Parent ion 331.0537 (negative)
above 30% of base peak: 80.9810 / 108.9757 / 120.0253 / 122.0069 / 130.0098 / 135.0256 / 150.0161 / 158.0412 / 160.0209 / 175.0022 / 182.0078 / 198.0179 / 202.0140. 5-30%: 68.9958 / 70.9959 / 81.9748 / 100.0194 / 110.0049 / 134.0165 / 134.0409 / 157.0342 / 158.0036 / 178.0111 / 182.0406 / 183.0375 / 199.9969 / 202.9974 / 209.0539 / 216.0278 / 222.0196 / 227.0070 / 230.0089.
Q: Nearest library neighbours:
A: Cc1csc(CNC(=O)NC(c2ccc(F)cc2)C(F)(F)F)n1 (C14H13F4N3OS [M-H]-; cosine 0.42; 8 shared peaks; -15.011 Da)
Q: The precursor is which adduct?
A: [M-H]-
Q: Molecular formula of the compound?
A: C14H12F4N2OS
Q: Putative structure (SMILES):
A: C(=O)(Cc1csc(C)n1)NC(c1ccc(F)cc1)C(F)(F)F
Q: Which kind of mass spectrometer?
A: Bruker timsTOF Pro 2
Q: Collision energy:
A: 60 eV
Q: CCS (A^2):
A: 171.7
